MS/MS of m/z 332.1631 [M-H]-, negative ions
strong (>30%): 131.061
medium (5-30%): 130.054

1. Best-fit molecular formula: C18H19N7
2. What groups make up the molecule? benzene ring; imidazole; pyrazole
3. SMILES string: Cc1ccn(-c2ccc(NCCn3c(C)nc4ccccc43)nn2)n1
4. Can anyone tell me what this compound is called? N-[2-(2-methyl-1H-1,3-benzodiazol-1-yl)ethyl]-6-(3-methyl-1H-pyrazol-1-yl)pyridazin-3-amine
5. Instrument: Bruker timsTOF Pro 2
6. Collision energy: 40 eV
7. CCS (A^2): 199.3
